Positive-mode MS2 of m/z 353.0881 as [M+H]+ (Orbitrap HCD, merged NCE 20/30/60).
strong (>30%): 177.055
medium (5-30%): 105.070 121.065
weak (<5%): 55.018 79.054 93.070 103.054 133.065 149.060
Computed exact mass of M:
352.0794
Molecular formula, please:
C16H16O9
Write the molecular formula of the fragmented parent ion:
C16H17O9+
Structure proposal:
Cc1cc(=O)oc2cc(OC3OC(C(=O)O)C(O)C(O)C3O)ccc12
Name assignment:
4-Methylumbelliferylglucuronide
